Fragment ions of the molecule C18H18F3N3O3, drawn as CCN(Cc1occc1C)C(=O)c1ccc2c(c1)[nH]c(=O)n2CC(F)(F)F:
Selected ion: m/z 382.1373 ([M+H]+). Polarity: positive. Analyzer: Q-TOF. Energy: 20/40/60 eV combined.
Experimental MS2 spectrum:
strong (>30%): 95.0499 243.0388
medium (5-30%): 215.0436
weak (<5%): 165.0469 187.0488 229.0593
Collision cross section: 188.1
